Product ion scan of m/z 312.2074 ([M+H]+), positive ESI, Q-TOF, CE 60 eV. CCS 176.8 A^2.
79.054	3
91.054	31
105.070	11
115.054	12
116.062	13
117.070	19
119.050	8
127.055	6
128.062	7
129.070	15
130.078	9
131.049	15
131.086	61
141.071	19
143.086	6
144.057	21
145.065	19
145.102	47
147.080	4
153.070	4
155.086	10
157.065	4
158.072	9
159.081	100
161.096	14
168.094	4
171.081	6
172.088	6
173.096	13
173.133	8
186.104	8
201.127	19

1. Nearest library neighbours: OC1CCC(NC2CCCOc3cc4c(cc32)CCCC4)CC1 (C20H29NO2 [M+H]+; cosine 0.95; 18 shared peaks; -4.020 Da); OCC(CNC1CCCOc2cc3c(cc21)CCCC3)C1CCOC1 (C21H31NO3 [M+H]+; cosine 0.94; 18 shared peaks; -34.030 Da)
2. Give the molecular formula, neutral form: C19H25N3O
3. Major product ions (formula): 159.081 C11H11O+; 145.102 C11H13+; 131.086 C10H11+; 117.070 C9H9+; 91.054 C7H7+
4. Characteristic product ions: 91.054 = benzyl/tropylium
5. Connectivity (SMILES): c1cn(CCNC2CCCOc3cc4c(cc32)CCCC4)cn1
